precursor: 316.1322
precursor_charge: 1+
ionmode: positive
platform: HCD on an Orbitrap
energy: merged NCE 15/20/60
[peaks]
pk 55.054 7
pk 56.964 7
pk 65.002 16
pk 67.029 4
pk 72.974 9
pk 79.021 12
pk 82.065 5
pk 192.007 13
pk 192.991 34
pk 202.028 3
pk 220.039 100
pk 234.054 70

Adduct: [M+H]+
Candidate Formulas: C13H21N3O4S (-1.1 ppm), C15H22ClNO4 (+3.8 ppm), C19H16F3N (+4.6 ppm); 21 CHNOPSFCl formulas within 5 ppm
Formula: C13H21N3O4S
Fragments: 234.054 C7H12N3O4S+, 220.039 C6H10N3O4S+, 55.054 C4H7+
Smiles: CCN(C1CCCCC1)S(=O)(=O)c1cc(C(=O)OC)n[nH]1
